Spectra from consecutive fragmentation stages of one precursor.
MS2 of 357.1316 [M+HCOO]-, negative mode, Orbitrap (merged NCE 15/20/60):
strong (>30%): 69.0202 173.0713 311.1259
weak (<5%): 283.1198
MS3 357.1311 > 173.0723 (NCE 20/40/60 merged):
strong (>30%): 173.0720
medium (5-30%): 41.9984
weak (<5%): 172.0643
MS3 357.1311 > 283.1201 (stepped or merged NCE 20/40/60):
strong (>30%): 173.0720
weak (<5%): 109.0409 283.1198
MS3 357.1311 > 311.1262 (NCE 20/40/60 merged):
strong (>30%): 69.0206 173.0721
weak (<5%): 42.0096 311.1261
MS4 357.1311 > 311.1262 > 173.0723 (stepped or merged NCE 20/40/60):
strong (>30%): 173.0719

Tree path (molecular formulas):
C16H17N6O4- -(C6H8N4O3)-> C10H9N2O-
C16H17N6O4- -(CH2O2)-> C15H15N6O2- -(C5H6N4O)-> C10H9N2O-
Formula: C15H16N6O2
Smiles: Cc1cc(=O)[nH]c2cc(NC(=O)CCCn3cnnn3)ccc12
